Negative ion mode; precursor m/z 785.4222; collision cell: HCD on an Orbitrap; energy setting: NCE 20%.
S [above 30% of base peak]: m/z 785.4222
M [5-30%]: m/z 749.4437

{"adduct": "[M+Cl]-", "neutral_mass": "750.4554", "formula": "C41H66O12", "class": "Prenol lipids / Triterpenoids", "np_class": "Terpenoids / Triterpenoids / Oleanane triterpenoids", "smiles": "CC1OC(OC2C(OC3CCC4(C)C(CCC5(C)C4CC=C4C6CC(C)(C)CCC6(C(=O)O)CCC45C)C3(C)CO)OCC(O)C2O)C(O)C(O)C1O", "name": "alpha-Hederin", "reported_from": "Hedera helix, Kalopanax septemlobus and others"}
